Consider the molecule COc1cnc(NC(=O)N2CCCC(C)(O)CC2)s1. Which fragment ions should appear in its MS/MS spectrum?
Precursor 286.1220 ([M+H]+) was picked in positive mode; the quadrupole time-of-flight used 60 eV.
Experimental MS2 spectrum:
mz:113.9891, height:100, ann:C3H2N2OS+ | mz:141.9838, height:58, ann:C4H2N2O2S+ | mz:157.0074, height:23, ann:C5H5N2O2S+ | mz:96.0816, height:21, ann:C6H10N+ | mz:112.1126, height:18, ann:C7H14N+ | mz:98.9784, height:16, ann:C3HNOS+ | mz:86.9782, height:16 | mz:67.0548, height:16, ann:C5H7+ | mz:83.0854, height:15, ann:C6H11+ | mz:89.0065, height:13 | mz:116.0040, height:13, ann:C3H4N2OS+ | mz:88.0095, height:12, ann:C2H4N2S+
CCS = 163.8
